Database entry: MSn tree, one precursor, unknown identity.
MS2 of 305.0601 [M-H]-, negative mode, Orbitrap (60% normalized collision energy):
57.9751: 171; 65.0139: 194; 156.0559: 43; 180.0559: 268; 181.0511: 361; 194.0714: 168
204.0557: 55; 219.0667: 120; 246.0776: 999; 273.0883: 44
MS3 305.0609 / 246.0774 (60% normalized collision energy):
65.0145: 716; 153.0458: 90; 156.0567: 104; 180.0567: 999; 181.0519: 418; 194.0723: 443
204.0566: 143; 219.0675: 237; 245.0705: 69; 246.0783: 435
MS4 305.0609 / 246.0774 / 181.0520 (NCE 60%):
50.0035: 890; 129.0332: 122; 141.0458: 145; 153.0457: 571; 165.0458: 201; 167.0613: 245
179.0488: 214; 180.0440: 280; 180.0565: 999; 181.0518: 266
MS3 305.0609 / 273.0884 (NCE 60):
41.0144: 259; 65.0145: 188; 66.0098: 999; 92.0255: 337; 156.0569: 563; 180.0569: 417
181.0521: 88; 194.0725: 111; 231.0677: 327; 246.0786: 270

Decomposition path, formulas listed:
C15H9N6S-, minus CHNS gives C14H8N5-
C15H9N6S-, minus S gives C15H9N6-
{"formula": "C15H10N6S", "smiles": "Cc1cc(Sc2ncn[nH]2)n2c(nc3ccccc32)c1C#N"}
